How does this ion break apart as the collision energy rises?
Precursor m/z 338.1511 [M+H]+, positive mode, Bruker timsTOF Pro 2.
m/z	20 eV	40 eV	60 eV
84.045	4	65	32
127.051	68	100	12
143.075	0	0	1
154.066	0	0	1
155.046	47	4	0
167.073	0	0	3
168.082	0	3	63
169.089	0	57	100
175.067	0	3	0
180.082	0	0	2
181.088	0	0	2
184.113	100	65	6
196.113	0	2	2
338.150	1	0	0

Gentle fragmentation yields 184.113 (C13H14N+) as the main ion, while stronger fragmentation makes 169.089 (C12H11N+) the main ion.
fragments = 184.113 C13H14N+; 169.089 C12H11N+; 168.082 C12H10N+; 155.046 C6H7N2O3+; 127.051 C5H7N2O2+; 84.045 C4H6NO+
formula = C19H19N3O3
smiles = CN(C(=O)CN1CCC(=O)NC1=O)c1ccccc1-c1ccccc1
